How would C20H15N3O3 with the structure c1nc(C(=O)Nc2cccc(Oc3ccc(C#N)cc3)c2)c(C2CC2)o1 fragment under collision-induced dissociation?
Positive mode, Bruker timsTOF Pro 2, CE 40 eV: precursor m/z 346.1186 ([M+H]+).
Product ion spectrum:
DOMINANT [> 30 %]: 80.050,108.045,136.040
INTERMEDIATE [5–30 %]: 94.030
MINOR [≤ 5 %]: 69.034,78.035,81.034
